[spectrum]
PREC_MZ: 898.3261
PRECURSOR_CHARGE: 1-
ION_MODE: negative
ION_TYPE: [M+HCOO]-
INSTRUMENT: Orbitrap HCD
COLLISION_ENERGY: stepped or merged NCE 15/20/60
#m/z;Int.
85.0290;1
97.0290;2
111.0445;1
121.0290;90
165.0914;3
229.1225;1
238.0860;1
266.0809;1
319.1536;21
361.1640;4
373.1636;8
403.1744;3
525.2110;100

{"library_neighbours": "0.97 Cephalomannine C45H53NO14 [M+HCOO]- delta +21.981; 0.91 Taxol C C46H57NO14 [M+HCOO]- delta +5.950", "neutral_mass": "853.3310", "formula": "C47H51NO14", "precursor_ion": "C48H52NO16-", "smiles": "CC(=O)OC1C(=O)C2(C)C(O)CC3OCC3(OC(C)=O)C2C(OC(=O)c2ccccc2)C2(O)CC(OC(=O)C(O)C(NC(=O)c3ccccc3)c3ccccc3)C(C)=C1C2(C)C", "name": "7-Epitaxol"}
